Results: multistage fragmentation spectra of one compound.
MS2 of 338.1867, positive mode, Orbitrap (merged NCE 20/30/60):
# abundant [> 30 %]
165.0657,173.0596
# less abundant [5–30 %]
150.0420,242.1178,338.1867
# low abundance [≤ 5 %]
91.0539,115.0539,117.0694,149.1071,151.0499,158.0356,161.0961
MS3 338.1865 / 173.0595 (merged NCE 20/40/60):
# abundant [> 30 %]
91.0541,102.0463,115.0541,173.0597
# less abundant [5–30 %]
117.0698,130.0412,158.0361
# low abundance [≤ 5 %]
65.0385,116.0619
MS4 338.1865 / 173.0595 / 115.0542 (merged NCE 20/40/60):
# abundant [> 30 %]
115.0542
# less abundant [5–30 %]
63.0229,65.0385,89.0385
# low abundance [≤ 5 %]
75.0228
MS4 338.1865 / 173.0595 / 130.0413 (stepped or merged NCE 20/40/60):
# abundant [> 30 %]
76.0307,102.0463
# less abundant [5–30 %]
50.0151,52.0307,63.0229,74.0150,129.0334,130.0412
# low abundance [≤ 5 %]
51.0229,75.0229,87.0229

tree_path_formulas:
C20H24N3O2+, minus C9H15N3 gives C11H9O2+, minus C2H2O2 gives C9H7+
C20H24N3O2+, minus C9H15N3 gives C11H9O2+, minus C2H3O gives C9H6O+
ADDUCT	[M+H]+
FORMULA	C20H23N3O2
SMILES	CCc1ccc2occ(C(=O)N3CCCC3c3cn(C)nc3C)c2c1
NAME	4-[1-(5-ethyl-1-benzofuran-3-carbonyl)pyrrolidin-2-yl]-1,3-dimethyl-1H-pyrazole
